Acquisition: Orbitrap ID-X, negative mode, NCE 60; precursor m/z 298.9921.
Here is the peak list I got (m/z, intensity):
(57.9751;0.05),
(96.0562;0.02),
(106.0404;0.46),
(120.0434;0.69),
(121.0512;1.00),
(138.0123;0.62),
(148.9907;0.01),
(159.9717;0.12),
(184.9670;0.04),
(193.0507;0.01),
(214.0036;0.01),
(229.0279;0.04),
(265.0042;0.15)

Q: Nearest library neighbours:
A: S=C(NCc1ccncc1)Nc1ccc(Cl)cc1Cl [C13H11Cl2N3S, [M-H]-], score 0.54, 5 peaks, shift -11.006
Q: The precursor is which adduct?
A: [M-H]-
Q: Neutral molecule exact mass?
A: 300.0003
Q: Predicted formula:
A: C11H10Cl2N4S
Q: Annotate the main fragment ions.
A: 121.0512 C5H5N4-; 120.0434 C5H4N4-; 106.0404 C5H4N3-
Q: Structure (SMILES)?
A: N(c1cc(Cl)ccc1Cl)C1Nc2cc(C)nn2S1
